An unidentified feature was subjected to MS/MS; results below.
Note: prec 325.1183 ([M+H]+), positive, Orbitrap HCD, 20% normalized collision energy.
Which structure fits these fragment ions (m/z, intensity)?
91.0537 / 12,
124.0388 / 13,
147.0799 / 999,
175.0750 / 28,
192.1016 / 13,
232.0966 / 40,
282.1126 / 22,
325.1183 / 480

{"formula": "C18H16N2O4", "smiles": "COc1ccc(C2(C(=O)Nc3cc(-c4ccco4)no3)CC2)cc1", "name": "N-[3-(FURAN-2-YL)-1,2-OXAZOL-5-YL]-1-(4-METHOXYPHENYL)CYCLOPROPANE-1-CARBOXAMIDE"}
